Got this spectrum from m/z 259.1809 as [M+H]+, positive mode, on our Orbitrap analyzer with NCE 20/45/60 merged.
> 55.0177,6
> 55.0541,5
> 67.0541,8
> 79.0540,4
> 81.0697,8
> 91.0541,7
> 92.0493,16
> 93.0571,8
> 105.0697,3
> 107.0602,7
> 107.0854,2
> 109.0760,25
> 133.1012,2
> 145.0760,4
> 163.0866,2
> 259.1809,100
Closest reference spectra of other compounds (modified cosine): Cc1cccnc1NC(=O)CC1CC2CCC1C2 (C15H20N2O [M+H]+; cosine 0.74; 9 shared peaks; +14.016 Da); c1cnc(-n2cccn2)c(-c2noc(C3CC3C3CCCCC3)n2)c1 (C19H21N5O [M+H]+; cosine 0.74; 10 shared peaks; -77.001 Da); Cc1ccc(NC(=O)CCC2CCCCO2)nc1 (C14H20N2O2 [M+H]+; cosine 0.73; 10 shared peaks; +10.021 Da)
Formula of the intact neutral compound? C16H22N2O
Exercise: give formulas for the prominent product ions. 109.0760 C6H9N2+; 107.0602 C6H7N2+; 93.0571 C6H7N+; 92.0493 C6H6N+; 91.0541 C7H7+; 81.0697 C6H9+; 67.0541 C5H7+; 55.0177 C3H3O+
Total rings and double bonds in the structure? 7
Annotation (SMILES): O=C(NCc1cccnc1)C1CC1C1CCCCC1
